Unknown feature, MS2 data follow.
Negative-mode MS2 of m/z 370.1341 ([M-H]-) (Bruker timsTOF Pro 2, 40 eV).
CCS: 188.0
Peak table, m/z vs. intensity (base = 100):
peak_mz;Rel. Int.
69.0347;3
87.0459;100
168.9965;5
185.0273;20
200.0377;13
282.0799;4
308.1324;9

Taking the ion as [M-H]-, the neutral mass is 370.1341 + 1.0073 = 371.1414 Da.
80 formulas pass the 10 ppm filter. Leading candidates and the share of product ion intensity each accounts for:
C18H21N5O2S -0.6 ppm, 98%
C17H25NO6S +3.0 ppm, 100%
C19H22N3O3P +4.0 ppm, 100%
C16H26N3O3PS -5.0 ppm, 98%
C17H25NO6S and C19H22N3O3P tie on the fragments. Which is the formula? C17H25NO6S (+3.0 ppm, RDBE 6).
Annotated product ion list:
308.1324 C16H22NO3S-, loss of CH2O3
282.0799 C13H16NO4S-, loss of C4H8O2
200.0377 C8H10NO3S-, loss of C9H14O3
185.0273 C8H9O3S-, loss of C9H15NO3
168.9965 C7H5O3S-, loss of C10H19NO3
87.0459 C4H7O2-, loss of C13H17NO4S
Fragment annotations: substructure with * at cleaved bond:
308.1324 *C(C)(C)C1(*)CCN(S(=O)(=O)c2cccc(COC)c2)CC1
282.0799 *C1(O)CCN(S(=O)(=O)c2cccc(COC)c2)CC1
200.0377 *N(*)S(=O)(=O)c1cccc(COC)c1
185.0273 *S(=O)(=O)c1cccc(COC)c1
Output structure COCc1cccc(S(=O)(=O)N2CCC(O)(C(C)(C)C(=O)O)CC2)c1, formula C17H25NO6S.
